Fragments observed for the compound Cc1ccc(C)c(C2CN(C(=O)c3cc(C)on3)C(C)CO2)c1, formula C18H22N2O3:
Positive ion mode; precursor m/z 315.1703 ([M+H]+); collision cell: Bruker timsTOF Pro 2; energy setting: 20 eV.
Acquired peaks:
strong (>30%): 167.0823 [C8H11N2O2+] 257.1291 [C15H17N2O2+] 315.1711 [C18H23N2O3+]
medium (5-30%): 109.0404 [C5H5N2O+] 110.0242 [C5H4NO2+] 133.1019 [C10H13+] 168.0665 [C8H10NO3+] 174.0921 [C11H12NO+] 188.1440 [C13H18N+] 195.0771 [C9H11N2O3+] 200.1078 [C13H14NO+] 214.1233 [C14H16NO+] 215.1198 [C13H15N2O+] 232.1342 [C14H18NO2+] 239.1187 [C15H15N2O+] 273.1605 [C16H21N2O2+]
Collision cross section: 166.7
